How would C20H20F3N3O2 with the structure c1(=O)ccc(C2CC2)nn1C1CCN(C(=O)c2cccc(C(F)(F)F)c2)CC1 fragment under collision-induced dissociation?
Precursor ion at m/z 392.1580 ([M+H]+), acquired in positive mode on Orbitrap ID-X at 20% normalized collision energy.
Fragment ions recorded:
137.071 42 C7H9N2O+
149.071 3 C8H9N2O+
173.021 10 C8H4F3O+
202.134 7 C12H16N3+
256.095 46 C13H13F3NO+
309.085 7
392.158 100 C20H21F3N3O2+
